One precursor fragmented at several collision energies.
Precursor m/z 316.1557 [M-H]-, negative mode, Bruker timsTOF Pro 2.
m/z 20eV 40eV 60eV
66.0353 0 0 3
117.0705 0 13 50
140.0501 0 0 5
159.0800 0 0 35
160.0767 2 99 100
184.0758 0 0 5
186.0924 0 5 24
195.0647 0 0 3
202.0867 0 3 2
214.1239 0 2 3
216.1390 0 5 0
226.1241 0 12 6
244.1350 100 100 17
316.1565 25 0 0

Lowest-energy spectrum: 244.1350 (C15H18NO2-) on top. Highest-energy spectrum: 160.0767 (C10H10NO-) on top.
- Peak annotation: 244.1350 C15H18NO2-; 226.1241 C15H16NO-; 186.0924 C12H12NO-; 160.0767 C10H10NO-; 159.0800 C11H11O-; 117.0705 C9H9-
- Candidate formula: C18H23NO4
- Resolved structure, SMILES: O=C(O)CCN(CC1CCCO1)C(=O)c1ccc2c(c1)CCC2
